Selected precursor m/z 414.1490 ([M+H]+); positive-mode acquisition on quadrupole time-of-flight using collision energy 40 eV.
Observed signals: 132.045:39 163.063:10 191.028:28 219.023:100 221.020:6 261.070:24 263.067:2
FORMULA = C21H23N3O4S
SMILES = CCCn1c(SCC(=O)Nc2ccc(OC)c(OC)c2)nc2ccccc2c1=O
NAME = N-(3,4-dimethoxyphenyl)-2-[(4-oxo-3-propyl-3,4-dihydroquinazolin-2-yl)sulfanyl]acetamide
